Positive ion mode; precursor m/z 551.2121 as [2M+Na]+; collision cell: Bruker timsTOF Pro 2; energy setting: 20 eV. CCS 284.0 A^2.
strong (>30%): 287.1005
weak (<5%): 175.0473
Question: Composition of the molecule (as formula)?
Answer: C13H16N2O4
Question: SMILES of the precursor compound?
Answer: COc1ncccc1C(=O)NC(C)(C(=O)O)C1CC1
